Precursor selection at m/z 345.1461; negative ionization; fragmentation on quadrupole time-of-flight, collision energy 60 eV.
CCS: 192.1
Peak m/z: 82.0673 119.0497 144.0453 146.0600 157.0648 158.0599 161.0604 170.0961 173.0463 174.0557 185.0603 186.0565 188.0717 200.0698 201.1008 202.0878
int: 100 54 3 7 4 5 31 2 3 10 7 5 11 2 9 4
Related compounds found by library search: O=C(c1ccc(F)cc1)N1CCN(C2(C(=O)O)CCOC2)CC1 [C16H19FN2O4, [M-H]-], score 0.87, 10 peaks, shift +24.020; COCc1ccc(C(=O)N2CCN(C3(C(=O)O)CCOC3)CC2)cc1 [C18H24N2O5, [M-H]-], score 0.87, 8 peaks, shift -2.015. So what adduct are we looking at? [M-H]-. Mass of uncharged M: 346.1529. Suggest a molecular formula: C18H22N2O5. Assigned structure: O=C(c1ccc2c(c1)COC2)N1CCN(C2(C(=O)O)CCOC2)CC1.
